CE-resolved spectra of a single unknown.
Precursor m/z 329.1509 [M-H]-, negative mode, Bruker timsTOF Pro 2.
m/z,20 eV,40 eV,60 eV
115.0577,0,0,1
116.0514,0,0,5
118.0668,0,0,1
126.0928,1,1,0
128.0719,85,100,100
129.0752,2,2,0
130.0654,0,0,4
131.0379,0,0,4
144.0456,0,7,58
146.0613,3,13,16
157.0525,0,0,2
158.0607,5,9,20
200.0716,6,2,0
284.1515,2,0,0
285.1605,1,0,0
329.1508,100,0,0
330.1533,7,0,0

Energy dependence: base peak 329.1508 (C18H21N2O4-) at low CE -> 128.0719 (C6H10NO2-) at high CE.
What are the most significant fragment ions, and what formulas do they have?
158.0607 C10H8NO-, 146.0613 C9H8NO-, 144.0456 C9H6NO-, 128.0719 C6H10NO2-
From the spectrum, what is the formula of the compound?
C18H22N2O4
Identified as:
1-[3-(2-oxo-1,2,3,4-tetrahydroquinolin-3-yl)propanoyl]piperidine-2-carboxylic acid
Give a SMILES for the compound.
c12ccccc1NC(=O)C(CCC(=O)N1CCCCC1C(=O)O)C2
